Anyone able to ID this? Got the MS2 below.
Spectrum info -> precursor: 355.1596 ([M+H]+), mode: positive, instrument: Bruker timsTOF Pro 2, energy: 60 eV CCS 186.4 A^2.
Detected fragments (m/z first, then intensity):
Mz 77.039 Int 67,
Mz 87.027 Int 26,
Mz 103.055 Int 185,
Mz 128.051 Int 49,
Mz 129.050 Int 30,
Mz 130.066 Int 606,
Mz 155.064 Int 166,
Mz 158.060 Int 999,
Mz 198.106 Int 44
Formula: C19H22N4OS
Groups: amide, benzene ring, indole, piperazine, thiazole
Smiles: Cc1nc(N2CCN(C(=O)c3c(C)[nH]c4ccccc34)CC2)sc1C
